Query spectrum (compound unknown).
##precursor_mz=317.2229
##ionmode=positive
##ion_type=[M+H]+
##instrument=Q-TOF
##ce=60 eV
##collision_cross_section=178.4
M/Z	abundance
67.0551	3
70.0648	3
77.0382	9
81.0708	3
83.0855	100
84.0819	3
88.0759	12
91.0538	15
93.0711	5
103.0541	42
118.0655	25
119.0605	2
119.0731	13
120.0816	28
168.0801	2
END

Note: [M+H]+ assumed; M = 317.2229 - 1.0073 = 316.2156 Da.
10 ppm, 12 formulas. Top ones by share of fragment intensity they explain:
C12H28N8S -0.4 ppm, 69%
C19H28N2O2 +1.7 ppm, 99%
C12H25FN8O +6.6 ppm, 73%
C17H27F3N2 +9.5 ppm, 69%
C14H26F2N6 -9.7 ppm, 69%
Assigned: C19H28N2O2; ppm error +1.7; rings + double bonds 7.
MS2 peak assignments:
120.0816 C8H10N+, loss of C11H19NO2
118.0655 C8H8N+, loss of C11H21NO2
103.0541 C8H7+, loss of C11H22N2O2
91.0538 C7H7+, loss of C12H22N2O2; benzyl/tropylium
83.0855 C6H11+, loss of C13H18N2O2
Putative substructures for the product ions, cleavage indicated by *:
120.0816 *NCC(*)c1ccccc1
118.0655 *NCC(*)c1ccccc1
103.0541 *CC(*)c1ccccc1
91.0538 *C(*)c1ccccc1
Record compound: 1-ethyl-N-[2-(morpholin-4-yl)-2-phenylethyl]cyclobutane-1-carboxamide [C19H28N2O2] c1(C(CNC(=O)C2(CC)CCC2)N2CCOCC2)ccccc1
